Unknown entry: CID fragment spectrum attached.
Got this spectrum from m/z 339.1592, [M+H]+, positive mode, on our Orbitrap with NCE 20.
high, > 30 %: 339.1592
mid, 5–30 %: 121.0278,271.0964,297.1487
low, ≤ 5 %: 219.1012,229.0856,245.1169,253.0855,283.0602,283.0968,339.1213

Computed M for [M+H]+: 339.1592 - 1.0073 = 338.1519
Mass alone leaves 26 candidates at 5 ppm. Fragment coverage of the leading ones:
C21H22O4 +0.3 ppm, 97%
C13H24ClFN4O3 -0.5 ppm, 95%
C14H22N6O2S -1.7 ppm, 97%
C16H23ClN4O2 +2.9 ppm, 95%
C15H23N4O3P +3.4 ppm, 95%
Coverage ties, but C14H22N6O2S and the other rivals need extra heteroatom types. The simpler C21H22O4 is right (+0.3 ppm; RDBE 11).
Key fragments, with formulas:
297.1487 C19H21O3+, loss of C2H2O
271.0964 C16H15O4+, loss of C5H8
121.0278 C7H5O2+, loss of C14H18O2
Fragment-to-structure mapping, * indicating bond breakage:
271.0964 *c1cc(C=CC(=O)c2ccc(OC)cc2)c(O)cc1O
121.0278 *Oc1ccc(C(*)=O)cc1
Taken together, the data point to C=CC(C)(C)c1cc(C=CC(=O)c2ccc(OC)cc2)c(O)cc1O (C21H22O4).
The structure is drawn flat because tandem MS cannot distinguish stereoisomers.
